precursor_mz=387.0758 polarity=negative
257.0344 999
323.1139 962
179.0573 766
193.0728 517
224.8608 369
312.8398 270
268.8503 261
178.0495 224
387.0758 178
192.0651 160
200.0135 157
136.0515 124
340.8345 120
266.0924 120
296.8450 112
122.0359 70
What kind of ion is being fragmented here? [M-H]-. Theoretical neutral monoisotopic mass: 388.0841. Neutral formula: C17H16N4O5S. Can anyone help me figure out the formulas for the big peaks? 257.0344 C8H9N4O4S-; 193.0728 C8H9N4O2-; 179.0573 C7H7N4O2-. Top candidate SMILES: Cn1c(=O)c2c(nc(S(C)(=O)=O)n2C)n(CC#Cc2cccc(O)c2)c1=O. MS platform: Orbitrap ID-X. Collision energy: stepped or merged NCE 20/30/60.
